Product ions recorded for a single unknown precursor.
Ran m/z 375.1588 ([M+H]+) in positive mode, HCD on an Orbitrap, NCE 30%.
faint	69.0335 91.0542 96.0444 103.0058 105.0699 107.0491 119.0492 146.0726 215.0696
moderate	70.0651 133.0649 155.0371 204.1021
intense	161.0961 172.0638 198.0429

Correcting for [M+H]+, the parent compound comes out at 375.1588 - 1.0073 = 374.1515 Da.
Mass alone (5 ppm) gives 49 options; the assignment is C19H23ClN4O2, error +1.5 ppm, RDBE 10.
The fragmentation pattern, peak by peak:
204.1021 C12H14NO2+, loss of C7H10ClN3
198.0429 C8H9ClN3O+, loss of C11H15NO
172.0638 C7H11ClN3+, loss of C12H13NO2
161.0961 C11H13O+, loss of C8H11ClN4O
155.0371 C7H8ClN2+, loss of C12H16N2O2
133.0649 C9H9O+, loss of C10H15ClN4O
119.0492 C8H7O+, loss of C11H17ClN4O
91.0542 C7H7+, loss of C12H17ClN4O2
70.0651 C4H8N+, loss of C15H16ClN3O2; pyrrolinium (proline/pyrrolidine immonium)
Proposed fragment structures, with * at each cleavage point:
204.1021 *C(=O)NCC1(c2ccccc2OC)CC1
198.0429 *C(=O)N1CCC(n2cc(Cl)cn2)C1
172.0638 *N1CCC(n2cc(Cl)cn2)C1
161.0961 *CC1(c2ccccc2OC)CC1
Structure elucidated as COc1ccccc1C1(CNC(=O)N2CCC(n3cc(Cl)cn3)C2)CC1; its formula is C19H23ClN4O2.
